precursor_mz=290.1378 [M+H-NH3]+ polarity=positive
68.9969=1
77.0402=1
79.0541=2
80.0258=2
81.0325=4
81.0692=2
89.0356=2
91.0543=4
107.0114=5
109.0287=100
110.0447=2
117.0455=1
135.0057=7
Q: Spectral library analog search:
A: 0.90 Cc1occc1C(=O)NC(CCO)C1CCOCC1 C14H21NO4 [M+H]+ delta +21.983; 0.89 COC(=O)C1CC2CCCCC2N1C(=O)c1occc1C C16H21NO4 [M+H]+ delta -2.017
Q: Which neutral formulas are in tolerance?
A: C16H25ClF2O (+2.9 ppm), C16H22N2O4 (-2.9 ppm), C9H22N8O2S (-5.1 ppm); 25 CHNOPSFCl formulas within 10 ppm
Q: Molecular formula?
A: C16H22N2O4
Q: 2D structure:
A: C1C(C2CCC2)COCCN1C(=O)c1ccoc1CC(N)=O
Q: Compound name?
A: 2-[3-(6-cyclobutyl-1,4-oxazepane-4-carbonyl)furan-2-yl]acetamide
Q: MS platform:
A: Bruker timsTOF Pro 2
Q: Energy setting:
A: 60 eV
Q: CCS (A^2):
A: 163.3
